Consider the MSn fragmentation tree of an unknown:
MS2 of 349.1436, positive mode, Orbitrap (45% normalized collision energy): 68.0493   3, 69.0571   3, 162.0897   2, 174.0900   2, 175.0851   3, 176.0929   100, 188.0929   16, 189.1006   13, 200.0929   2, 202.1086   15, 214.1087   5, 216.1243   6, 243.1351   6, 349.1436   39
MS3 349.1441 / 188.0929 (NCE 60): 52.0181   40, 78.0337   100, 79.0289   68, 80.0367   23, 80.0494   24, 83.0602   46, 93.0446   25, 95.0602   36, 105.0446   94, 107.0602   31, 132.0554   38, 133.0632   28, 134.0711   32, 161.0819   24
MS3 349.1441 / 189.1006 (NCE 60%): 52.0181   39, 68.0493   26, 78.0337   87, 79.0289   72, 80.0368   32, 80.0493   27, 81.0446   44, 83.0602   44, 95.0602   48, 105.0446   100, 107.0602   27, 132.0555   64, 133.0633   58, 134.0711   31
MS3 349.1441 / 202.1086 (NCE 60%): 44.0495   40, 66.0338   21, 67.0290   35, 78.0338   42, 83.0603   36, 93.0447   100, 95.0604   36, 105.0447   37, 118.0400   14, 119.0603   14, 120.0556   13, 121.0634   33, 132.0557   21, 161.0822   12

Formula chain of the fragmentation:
C15H21N6O2S+, minus C6H11NO2S gives C9H10N5+
C15H21N6O2S+, minus C6H10NO2S gives C9H11N5+
C15H21N6O2S+, minus C5H9NO2S gives C10H12N5+
Question: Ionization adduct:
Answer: [M+H]+
Question: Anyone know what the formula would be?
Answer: C15H20N6O2S
Question: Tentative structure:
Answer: Cc1cnn(-c2cc(N3CCN(S(=O)(=O)C4CC4)CC3)ncn2)c1
